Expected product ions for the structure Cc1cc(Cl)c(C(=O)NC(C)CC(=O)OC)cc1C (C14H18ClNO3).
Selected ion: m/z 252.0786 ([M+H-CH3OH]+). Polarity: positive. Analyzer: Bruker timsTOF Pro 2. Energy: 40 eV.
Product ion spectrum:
{"mzs": [77.0388, 103.0551, 105.0708, 139.0316, 141.0485, 167.0270], "intensities": [9, 29, 4, 41, 4, 100]}
CCS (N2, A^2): 153.2
